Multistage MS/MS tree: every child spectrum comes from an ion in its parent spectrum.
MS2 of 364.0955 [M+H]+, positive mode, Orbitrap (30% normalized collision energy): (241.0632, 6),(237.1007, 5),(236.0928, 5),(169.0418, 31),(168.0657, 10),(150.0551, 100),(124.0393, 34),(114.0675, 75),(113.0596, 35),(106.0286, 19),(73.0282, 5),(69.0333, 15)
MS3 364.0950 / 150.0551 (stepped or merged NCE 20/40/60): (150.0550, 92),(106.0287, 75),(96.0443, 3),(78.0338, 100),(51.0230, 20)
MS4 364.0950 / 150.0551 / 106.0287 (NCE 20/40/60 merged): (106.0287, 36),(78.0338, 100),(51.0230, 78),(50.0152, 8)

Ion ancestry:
C18H19ClNO5+, minus C10H11ClO3 gives C8H8NO2+, minus C2H4O gives C6H4NO+
MolecularFormula:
C18H18ClNO5
SMILES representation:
CC(C)(Oc1ccc(Cl)cc1)C(=O)OCCOC(=O)c1cccnc1
Proposed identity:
Etofibrate
